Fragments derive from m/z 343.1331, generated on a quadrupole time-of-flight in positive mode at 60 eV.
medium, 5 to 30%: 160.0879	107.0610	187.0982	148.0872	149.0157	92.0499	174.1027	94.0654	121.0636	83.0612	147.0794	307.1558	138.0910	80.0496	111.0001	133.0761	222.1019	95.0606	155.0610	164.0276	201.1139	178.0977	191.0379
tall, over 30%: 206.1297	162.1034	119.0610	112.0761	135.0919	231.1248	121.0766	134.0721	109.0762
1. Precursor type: [M+H]+
2. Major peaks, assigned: 307.1558 C18H19N4O+, 231.1248 C12H15N4O+, 222.1019 C14H12N3+, 201.1139 C11H13N4+, 187.0982 C10H11N4+, 148.0872 C8H10N3+, 111.0001 C6H4Cl+
3. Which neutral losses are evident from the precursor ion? ClH (hydrogen chloride) to 307.1558
4. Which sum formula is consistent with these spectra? C18H19ClN4O
5. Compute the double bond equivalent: 11
6. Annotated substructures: aniline nitrogen; benzene ring; morpholine; pyrazole; pyrimidine; aryl chloride
7. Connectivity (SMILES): c1cc(Cl)ccc1-c1nn2c(N3CCOCC3)cc(C)nc2c1C
8. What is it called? 4-[2-(4-chlorophenyl)-3,5-dimethylpyrazolo[1,5-a]pyrimidin-7-yl]morpholine
